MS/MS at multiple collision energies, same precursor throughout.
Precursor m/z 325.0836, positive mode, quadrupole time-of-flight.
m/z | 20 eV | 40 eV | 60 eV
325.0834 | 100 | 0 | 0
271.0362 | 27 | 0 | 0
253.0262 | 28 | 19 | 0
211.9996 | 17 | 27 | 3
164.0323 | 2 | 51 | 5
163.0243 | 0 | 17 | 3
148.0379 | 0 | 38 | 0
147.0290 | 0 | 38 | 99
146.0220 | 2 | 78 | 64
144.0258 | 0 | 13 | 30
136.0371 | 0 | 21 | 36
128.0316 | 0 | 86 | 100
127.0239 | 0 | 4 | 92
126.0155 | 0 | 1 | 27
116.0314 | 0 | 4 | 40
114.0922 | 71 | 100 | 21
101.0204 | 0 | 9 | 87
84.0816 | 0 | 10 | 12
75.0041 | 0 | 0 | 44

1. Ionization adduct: [M+H]+
2. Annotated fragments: 271.0362 C8H10F3N2O3S+; 253.0262 C8H8F3N2O2S+; 211.9996 C6H5F3NO2S+; 148.0379 C6H5F3N+; 146.0220 C6H3F3N+; 126.0155 C6H2F2N+; 114.0922 C6H12NO+; 84.0816 C5H10N+
3. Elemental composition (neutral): C12H15F3N2O3S
4. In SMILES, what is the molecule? CC1CCOCCN1S(=O)(=O)c1ccc(C(F)(F)F)nc1
